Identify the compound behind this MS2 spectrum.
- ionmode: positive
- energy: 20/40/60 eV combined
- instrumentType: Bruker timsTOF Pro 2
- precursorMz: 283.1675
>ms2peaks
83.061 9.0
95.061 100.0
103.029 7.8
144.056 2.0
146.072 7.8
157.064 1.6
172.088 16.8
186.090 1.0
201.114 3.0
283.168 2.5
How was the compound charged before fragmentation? [M+H]+. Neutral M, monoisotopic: 282.1593. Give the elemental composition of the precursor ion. C15H19N6+. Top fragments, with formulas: 172.088 C10H10N3+, 95.061 C5H7N2+, 83.061 C4H7N2+. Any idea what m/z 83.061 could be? C4H7N2+. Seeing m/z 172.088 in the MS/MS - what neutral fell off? C5H9N3. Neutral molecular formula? C15H18N6. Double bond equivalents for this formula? 10. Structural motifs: tertiary amine; aniline nitrogen; nitrile; pyridine; piperazine; imidazole. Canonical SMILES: C(c1cncn1C)N1CCN(c2ccc(C#N)cn2)CC1.
